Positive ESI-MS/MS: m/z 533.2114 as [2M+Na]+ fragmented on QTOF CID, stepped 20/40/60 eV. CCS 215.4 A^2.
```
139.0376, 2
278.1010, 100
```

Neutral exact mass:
255.1107
What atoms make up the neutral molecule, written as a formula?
C12H17NO5
Precursor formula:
C24H34N2NaO10+
Best-matching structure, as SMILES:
O=C(O)C1CC2OCCC2N1C(=O)C1CCCO1
